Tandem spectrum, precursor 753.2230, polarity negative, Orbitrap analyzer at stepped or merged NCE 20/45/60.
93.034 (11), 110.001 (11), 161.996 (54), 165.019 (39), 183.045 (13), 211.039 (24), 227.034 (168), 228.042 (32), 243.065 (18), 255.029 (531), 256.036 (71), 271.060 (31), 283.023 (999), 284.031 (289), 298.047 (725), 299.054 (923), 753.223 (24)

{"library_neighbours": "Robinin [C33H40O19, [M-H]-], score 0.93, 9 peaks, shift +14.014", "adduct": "[M-H]-", "formula": "C34H42O19", "class": "Flavonoid glycosides", "np_class": "Shikimates and Phenylpropanoids; Flavonoids", "name": "Catharticin", "smiles": "COc1cc(O)c2c(=O)c(OC3OC(COC4OC(C)C(O)C(OC5OC(C)C(O)C(O)C5O)C4O)C(O)C(O)C3O)c(-c3ccc(O)cc3)oc2c1"}
